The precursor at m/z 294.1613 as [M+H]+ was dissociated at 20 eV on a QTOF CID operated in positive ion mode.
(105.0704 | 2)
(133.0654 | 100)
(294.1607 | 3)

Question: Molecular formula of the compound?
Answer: C18H19N3O
Question: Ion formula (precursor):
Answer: C18H20N3O+
Question: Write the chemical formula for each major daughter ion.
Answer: 133.0654 C9H9O+
Question: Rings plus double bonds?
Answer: 11
Question: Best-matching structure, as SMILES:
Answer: c1(C)ccc(C(=O)N(CCC#N)Cc2ccccn2)c(C)c1
